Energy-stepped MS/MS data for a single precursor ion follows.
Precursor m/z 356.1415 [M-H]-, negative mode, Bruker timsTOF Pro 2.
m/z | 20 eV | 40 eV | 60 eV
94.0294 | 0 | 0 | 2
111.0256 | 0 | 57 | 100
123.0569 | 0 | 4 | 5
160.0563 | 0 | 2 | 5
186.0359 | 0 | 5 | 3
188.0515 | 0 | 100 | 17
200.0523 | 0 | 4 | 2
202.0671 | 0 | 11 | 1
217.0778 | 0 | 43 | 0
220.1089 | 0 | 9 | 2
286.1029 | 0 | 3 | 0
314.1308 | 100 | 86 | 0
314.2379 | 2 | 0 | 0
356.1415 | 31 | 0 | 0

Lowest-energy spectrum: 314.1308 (C17H17FN3O2-) on top. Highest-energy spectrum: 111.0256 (C6H4FO-) on top.
Question: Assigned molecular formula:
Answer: C19H20FN3O3
Question: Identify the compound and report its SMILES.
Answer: CC(=O)N1CCCC1C(=O)NCc1ccnc(Oc2ccc(F)cc2)c1
Question: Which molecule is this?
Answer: 1-acetyl-N-{[2-(4-fluorophenoxy)pyridin-4-yl]methyl}pyrrolidine-2-carboxamide
